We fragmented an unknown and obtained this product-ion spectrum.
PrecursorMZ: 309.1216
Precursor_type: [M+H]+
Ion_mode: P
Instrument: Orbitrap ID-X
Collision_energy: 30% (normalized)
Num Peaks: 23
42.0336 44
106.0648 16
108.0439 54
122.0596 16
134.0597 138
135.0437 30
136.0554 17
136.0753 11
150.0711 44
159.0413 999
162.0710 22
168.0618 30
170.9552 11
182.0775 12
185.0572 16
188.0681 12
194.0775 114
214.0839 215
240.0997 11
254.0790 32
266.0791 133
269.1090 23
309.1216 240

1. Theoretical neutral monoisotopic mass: 308.1136
2. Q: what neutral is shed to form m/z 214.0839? C5H5NO
3. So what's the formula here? C16H15F3N2O
4. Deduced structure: FC(F)(F)c1ccccc1CN1CC(Oc2ccncc2)C1
